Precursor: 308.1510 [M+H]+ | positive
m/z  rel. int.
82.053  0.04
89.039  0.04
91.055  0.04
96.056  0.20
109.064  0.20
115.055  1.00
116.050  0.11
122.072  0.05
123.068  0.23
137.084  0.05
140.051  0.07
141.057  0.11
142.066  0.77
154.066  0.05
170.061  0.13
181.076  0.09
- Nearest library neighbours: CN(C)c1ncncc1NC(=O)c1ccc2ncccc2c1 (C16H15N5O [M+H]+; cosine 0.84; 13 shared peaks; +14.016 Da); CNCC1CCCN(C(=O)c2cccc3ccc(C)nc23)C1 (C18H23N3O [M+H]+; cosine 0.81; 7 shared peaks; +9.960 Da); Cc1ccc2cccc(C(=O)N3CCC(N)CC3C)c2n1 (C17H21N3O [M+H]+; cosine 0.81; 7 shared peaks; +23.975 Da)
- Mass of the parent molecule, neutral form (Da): 307.1433
- Formula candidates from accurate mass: C17H17N5O (+1.3 ppm), C13H23ClFN3O2 (-8.3 ppm), C11H21F4NO4 (+9.9 ppm); 25 CHNOPSFCl formulas within 10 ppm
- Molecular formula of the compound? C17H17N5O
- Can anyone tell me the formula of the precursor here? C17H18N5O+
- Annotate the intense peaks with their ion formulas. 170.061 C11H8NO+, 142.066 C10H8N+, 141.057 C10H7N+, 123.068 C5H7N4+, 96.056 C4H6N3+
- Which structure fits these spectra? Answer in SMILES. O=C(Nc1cncnc1N(C)C)c1ccc2nccc(C)c2c1
- Proper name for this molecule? N-[4-(dimethylamino)pyrimidin-5-yl]-4-methylquinoline-6-carboxamide
- Which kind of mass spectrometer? Bruker timsTOF Pro 2
- CE: 60 eV
- Collision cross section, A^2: 179.4
